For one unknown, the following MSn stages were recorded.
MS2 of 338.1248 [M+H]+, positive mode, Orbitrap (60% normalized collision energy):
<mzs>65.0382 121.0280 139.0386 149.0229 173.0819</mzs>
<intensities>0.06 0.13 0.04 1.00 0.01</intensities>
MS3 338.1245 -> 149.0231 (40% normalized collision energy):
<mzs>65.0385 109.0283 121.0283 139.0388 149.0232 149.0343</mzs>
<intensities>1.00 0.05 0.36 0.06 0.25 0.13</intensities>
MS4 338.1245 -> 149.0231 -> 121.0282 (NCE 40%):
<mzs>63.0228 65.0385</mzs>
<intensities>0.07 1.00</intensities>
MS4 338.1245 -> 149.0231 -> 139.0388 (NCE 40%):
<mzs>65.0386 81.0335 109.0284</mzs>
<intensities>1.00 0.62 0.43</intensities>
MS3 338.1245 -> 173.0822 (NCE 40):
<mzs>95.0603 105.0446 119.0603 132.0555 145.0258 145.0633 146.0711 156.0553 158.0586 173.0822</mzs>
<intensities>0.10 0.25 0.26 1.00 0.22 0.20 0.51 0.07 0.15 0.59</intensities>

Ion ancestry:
C17H16N5O3+ -(C9H11N5)-> C8H5O3+ -(CO)-> C7H5O2+
C17H16N5O3+ -(C8H7NO3)-> C9H9N4+
1. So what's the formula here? C17H15N5O3
2. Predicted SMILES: Cn1cc(-c2nccnc2CNC(=O)c2ccc3c(c2)OCO3)cn1
